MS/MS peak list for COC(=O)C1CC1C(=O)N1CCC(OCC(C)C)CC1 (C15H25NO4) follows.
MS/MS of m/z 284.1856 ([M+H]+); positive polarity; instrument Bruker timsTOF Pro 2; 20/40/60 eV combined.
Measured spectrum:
<peak_mz>84.0814 95.0133 112.0398 127.0395 158.1543 178.0867 252.1601 284.1862</peak_mz>
<rel_int>75 56 60 154 54 52 999 86</rel_int>
